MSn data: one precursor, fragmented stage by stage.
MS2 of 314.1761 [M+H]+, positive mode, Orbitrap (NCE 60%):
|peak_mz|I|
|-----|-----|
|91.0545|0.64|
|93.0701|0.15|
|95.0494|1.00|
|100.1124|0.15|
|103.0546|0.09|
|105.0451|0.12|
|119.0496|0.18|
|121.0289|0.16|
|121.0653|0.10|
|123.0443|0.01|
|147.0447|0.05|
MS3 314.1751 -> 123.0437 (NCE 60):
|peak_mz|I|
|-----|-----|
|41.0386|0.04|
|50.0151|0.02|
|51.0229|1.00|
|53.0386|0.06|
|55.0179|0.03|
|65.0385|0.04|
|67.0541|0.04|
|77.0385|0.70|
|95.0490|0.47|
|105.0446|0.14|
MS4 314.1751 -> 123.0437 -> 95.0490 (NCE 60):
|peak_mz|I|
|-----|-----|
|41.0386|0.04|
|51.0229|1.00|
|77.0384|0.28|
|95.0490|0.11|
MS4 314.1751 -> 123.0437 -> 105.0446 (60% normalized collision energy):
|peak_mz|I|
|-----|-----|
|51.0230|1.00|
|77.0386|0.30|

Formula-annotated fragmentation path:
C19H24NO3+ -(C12H17NO)-> C7H7O2+ -(CO)-> C6H7O+
- From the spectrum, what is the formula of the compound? C19H23NO3
- Putative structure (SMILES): c1(C(=O)N(CC)CC)ccccc1OCCOc1ccccc1
- Identify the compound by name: N,N-diethyl-2-(2-phenoxyethoxy)benzamide
